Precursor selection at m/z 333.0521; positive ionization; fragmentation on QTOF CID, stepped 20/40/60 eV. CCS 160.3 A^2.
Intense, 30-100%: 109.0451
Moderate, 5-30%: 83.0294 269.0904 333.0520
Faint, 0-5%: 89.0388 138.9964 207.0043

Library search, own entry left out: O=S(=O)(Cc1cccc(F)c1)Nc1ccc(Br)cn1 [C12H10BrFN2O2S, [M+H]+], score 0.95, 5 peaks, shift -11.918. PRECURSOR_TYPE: [M+H]+. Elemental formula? C13H11F3N2O3S. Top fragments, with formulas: 109.0451 C7H6F+. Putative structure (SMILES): O=S(=O)(Cc1cccc(F)c1)Nc1ncccc1OC(F)F. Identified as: N-[3-(difluoromethoxy)pyridin-2-yl]-1-(3-fluorophenyl)methanesulfonamide.
